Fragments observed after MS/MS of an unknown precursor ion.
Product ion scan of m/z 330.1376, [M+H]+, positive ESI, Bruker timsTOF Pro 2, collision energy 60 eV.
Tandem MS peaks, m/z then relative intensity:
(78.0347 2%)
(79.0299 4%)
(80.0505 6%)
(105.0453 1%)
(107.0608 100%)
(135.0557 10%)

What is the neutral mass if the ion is [M+H]+? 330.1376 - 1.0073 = 329.1303 Da.
Candidates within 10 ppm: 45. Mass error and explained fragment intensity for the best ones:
C13H17F2N5O3 +1.1 ppm, 100%
C18H20ClN3O +2.5 ppm, 100%
C11H14F3N9 -6.4 ppm, 100%
C19H15N5O +8.1 ppm, 100%
NOTE: C18H20ClN3O and C11H14F3N9 tie on coverage -> reporting C18H20ClN3O (+2.5 ppm, RDBE 10)
Identify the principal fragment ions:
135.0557 C7H7N2O+, loss of C11H14ClN
107.0608 C6H7N2+, loss of C12H14ClNO
80.0505 C5H6N+, loss of C13H15ClN2O
79.0299 C4H3N2+, loss of C14H18ClNO
Interpreted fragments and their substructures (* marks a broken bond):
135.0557 *C(=O)CCc1ncccn1
107.0608 *CCc1ncccn1
80.0505 *C1CCN(*)CC1
79.0299 *c1ncccn1
Compound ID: 1-[4-(4-chlorophenyl)piperidin-1-yl]-3-(pyrimidin-2-yl)propan-1-one; molecular formula C18H20ClN3O; SMILES O=C(CCc1ncccn1)N1CCC(c2ccc(Cl)cc2)CC1
